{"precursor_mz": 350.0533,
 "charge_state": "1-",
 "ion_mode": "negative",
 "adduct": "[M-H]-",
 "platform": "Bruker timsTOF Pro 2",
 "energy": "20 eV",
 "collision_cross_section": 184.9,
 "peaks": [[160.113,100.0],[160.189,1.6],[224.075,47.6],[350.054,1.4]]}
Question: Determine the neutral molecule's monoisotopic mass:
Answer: 351.0599
Question: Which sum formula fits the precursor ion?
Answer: C16H16NO4S2-
Question: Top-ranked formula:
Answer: C16H17NO4S2
Question: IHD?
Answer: 9
Question: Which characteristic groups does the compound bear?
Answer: carboxylic acid, aniline nitrogen, sulfonamide, benzene ring, thiophene
Question: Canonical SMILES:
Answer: c1sc(S(=O)(=O)N(CC2CCC2)c2ccccc2)cc1C(=O)O
